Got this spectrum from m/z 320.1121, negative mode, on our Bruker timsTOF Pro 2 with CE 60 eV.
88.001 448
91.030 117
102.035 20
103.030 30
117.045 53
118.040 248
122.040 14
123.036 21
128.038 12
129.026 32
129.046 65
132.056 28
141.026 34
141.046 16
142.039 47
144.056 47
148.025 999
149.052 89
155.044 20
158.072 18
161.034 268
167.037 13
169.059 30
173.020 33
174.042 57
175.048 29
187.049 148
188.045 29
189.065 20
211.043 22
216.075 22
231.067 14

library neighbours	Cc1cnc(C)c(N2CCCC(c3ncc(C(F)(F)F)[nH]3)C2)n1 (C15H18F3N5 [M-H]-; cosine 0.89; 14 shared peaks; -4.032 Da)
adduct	[M-H]-
neutral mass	321.1201
candidate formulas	C15H14F3N5 (-2.3 ppm), C10H20FN7S2 (-3.7 ppm), C8H21ClFN5O5 (-6.7 ppm), C11H18F2N5O2P (+8.6 ppm), C17H15N5O2 (-10.0 ppm); 48 CHNOPSFCl formulas within 10 ppm
formula	C15H14F3N5
precursor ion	C15H13F3N5-
fragments	161.034 C6H4F3N2-; 148.025 C5H3F3N2-; 118.040 C6H4N3-
rdbe	10
smiles	C1CCC(c2ncc(C(F)(F)F)[nH]2)CN1c1cc(C#N)ccn1
